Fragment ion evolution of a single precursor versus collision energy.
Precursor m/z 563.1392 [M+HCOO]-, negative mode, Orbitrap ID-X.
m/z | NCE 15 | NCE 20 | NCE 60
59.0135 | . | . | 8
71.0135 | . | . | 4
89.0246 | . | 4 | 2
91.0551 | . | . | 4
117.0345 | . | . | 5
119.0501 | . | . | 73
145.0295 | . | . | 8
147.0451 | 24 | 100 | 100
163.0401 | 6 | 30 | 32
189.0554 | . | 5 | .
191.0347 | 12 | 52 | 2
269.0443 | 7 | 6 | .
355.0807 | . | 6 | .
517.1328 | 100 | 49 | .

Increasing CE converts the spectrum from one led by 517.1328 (C25H25O12-) to one led by 147.0451 (C9H7O2-).
1. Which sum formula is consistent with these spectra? C25H26O12
2. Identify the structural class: Cinnamic acids and derivatives
3. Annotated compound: 10-O-Coumaroyl-10-O-deacetylasperuloside
4. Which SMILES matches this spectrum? O=C(C=Cc1ccc(O)cc1)OCC1=CC2OC(=O)C3=COC(OC4OC(CO)C(O)C(O)C4O)C1C32
